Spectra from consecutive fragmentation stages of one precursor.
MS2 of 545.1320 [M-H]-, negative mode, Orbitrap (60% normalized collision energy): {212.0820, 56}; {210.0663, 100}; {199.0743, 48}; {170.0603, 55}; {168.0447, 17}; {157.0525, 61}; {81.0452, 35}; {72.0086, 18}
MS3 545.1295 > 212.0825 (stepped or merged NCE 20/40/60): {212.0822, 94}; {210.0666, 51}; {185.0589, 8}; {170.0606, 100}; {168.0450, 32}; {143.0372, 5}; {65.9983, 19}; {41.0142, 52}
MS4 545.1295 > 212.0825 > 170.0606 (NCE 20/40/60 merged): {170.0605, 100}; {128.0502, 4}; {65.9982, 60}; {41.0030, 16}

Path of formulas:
C25H21ClF3N6O3- -(C13H11ClF3N3O2)-> C12H10N3O- -(CH2N2)-> C11H8NO-
Question: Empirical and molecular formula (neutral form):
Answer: C25H22ClF3N6O3
Question: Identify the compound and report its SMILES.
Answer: c1(C)ccn(-c2cc(Cl)ccc2C(Oc2cc(-c3ccc(CC(N)C(=O)O)cc3)nc(N)n2)C(F)(F)F)n1
Question: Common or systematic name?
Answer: Telotristat
